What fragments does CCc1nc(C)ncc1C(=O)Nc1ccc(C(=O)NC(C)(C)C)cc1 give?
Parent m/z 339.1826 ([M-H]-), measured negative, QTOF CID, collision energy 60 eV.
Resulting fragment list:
92.050 100 C6H6N-
93.046 25 C5H5N2-
117.047 6 C7H5N2-
118.031 52 C7H4NO-
121.076 5 C7H9N2-
134.048 5 C7H6N2O-
191.119 9 C11H15N2O-
